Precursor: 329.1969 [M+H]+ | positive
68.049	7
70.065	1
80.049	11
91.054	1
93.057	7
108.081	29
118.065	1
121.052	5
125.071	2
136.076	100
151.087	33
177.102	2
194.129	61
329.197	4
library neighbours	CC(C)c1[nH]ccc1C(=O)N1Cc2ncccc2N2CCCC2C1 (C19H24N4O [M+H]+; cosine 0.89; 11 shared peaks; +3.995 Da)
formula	C18H24N4O2
precursor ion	C18H25N4O2+
fragments	194.129 C10H16N3O+; 151.087 C8H11N2O+; 136.076 C8H10NO+
rdbe	9
groups	amide, methoxy, pyridine, piperazine
smiles	COc1ccnc(N2CCN(C(=O)c3cc[nH]c3C(C)C)CC2)c1
instrument	Orbitrap ID-X
collision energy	merged NCE 20/30/60
